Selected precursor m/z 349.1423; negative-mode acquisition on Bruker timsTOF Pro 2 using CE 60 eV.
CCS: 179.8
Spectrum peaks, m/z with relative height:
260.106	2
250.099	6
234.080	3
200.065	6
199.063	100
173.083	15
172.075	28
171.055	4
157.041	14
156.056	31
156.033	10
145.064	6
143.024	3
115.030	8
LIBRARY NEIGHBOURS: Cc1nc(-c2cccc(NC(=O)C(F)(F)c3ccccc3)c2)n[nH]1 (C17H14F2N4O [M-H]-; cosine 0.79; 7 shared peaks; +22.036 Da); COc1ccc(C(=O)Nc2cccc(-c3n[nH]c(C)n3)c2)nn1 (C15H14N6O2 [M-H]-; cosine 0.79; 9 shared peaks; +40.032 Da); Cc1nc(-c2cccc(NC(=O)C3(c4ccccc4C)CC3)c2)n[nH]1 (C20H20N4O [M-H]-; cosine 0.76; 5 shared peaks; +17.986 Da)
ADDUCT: [M-H]-
CANDIDATE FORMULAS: C12H23ClF4N4O (-0.2 ppm), C18H18N6O2 (+1.3 ppm), C13H21F3N6S (-1.4 ppm), C14H23FN2O7 (+1.8 ppm), C12H23ClN6O4 (+7.6 ppm); 72 CHNOPSFCl formulas within 10 ppm
FORMULA: C18H18N6O2
SMILES: c1(-c2cccc(NC(=O)c3ccc(CNC(N)=O)cc3)c2)n[nH]c(C)n1
NAME: 4-[(carbamoylamino)methyl]-N-[3-(5-methyl-1H-1,2,4-triazol-3-yl)phenyl]benzamide
